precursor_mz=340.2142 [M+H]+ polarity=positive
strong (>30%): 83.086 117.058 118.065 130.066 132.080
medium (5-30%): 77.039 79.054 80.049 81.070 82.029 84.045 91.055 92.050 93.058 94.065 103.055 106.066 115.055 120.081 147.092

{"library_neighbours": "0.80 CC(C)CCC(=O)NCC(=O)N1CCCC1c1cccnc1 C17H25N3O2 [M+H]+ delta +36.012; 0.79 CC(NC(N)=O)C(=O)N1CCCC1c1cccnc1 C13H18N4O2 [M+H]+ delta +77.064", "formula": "C19H25N5O", "precursor_ion": "C19H26N5O+", "fragments": "132.080 C9H10N+; 130.066 C9H8N+; 118.065 C8H8N+; 117.058 C8H7N+; 83.086 C6H11+", "smiles": "Cc1c(C(=O)N2CCCC2c2cccnc2)nnn1CC1CCCC1", "instrument": "Bruker timsTOF Pro 2", "collision_energy": "60 eV", "ccs": "192.7"}
